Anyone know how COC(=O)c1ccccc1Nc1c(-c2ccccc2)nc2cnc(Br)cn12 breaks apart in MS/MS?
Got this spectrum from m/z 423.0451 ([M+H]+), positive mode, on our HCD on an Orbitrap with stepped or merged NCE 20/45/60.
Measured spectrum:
strong (>30%): 208.0758 219.0680 391.0201 [C19H12BrN4O+] 423.0478
medium (5-30%): 174.9501 261.9978 311.0934 [C19H11N4O+] 312.1008 [C19H12N4O+]
